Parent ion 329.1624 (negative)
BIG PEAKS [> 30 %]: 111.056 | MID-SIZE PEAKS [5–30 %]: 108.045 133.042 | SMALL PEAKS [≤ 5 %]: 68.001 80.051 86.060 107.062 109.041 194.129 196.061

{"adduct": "[M-H]-", "formula": "C17H22N4O3", "fragments": "194.129 C10H16N3O-, 133.042 C7H5N2O-, 111.056 C5H7N2O-, 108.045 C6H6NO-, 68.001 C2N2O-", "name": "6-methyl-3-{3-[5-(propan-2-yl)-1,2,4-oxadiazol-3-yl]piperidine-1-carbonyl}-1,2-dihydropyridin-2-one", "smiles": "Cc1ccc(C(=O)N2CCCC(c3noc(C(C)C)n3)C2)c(=O)[nH]1", "instrument": "Bruker timsTOF Pro 2", "collision_energy": "60 eV", "ccs": "186.6"}
